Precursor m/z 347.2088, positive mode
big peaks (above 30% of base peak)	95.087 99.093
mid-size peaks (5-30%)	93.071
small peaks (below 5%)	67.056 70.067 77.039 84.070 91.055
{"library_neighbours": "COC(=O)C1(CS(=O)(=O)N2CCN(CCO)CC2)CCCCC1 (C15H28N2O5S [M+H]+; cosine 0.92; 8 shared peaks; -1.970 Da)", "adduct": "[M+H]+", "formula": "C18H26N4O3", "fragments": "99.093 C5H11N2+; 95.087 C7H11+; 93.071 C7H9+", "rdbe": "8", "smiles": "C(=O)(C1CC2CCC1C2)N1CCN(CC(=O)Nc2cc(C)on2)CC1", "name": "2-(4-{bicyclo[2.2.1]heptane-2-carbonyl}piperazin-1-yl)-N-(5-methyl-1,2-oxazol-3-yl)acetamide", "instrument": "Bruker timsTOF Pro 2", "collision_energy": "60 eV", "ccs": "191.9"}
